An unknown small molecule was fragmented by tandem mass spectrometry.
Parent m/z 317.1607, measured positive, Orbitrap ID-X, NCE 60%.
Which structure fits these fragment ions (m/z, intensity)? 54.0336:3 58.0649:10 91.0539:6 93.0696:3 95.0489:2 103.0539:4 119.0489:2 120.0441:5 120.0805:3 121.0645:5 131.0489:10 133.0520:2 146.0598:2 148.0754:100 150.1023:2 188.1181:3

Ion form [M+H]+; neutral M computed as 317.1607 - 1.0073 = 316.1534.
5 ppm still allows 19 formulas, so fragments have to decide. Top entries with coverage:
C16H20N4O3 -0.4 ppm, 100%
C11H21ClN8O +2.3 ppm, 91%
C9H20N10OS -2.5 ppm, 98%
C10H21N8O2P +2.9 ppm, 100%
C9H17FN10O2 +4.5 ppm, 100%
Tie-break: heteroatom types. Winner C16H20N4O3 (-0.4 ppm, RDBE 9); runner-up C10H21N8O2P needs more element kinds.
Here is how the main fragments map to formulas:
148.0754 C9H10NO+, loss of C7H11N3O2
131.0489 C9H7O+, loss of C7H14N4O2
121.0645 C8H9O+, loss of C8H12N4O2
120.0441 C7H6NO+, loss of C9H15N3O2
103.0539 C8H7+, loss of C8H14N4O3
91.0539 C7H7+, loss of C9H14N4O3; benzyl/tropylium
58.0649 C3H8N+, loss of C13H13N3O3
54.0336 C3H4N+, loss of C13H17N3O3
Proposed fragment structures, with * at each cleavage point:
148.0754 *C1NCCOc2ccccc21
121.0645 *CCOc1ccccc1*
58.0649 *NC(*)(C)C
54.0336 *NC(*)(C)C
These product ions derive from CC(=O)NC(C)(C)c1noc(C2NCCOc3ccccc32)n1, molecular formula C16H20N4O3.
